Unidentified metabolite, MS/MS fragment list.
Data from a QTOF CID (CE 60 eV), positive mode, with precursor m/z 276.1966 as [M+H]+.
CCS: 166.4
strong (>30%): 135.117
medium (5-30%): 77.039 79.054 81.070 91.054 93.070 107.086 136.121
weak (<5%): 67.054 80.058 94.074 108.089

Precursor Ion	C17H26NO2+
Formula	C17H25NO2
Rdbe	6
Smiles	O=C(NC1CC2CCC1O2)C12CC3CC(CC(C3)C1)C2
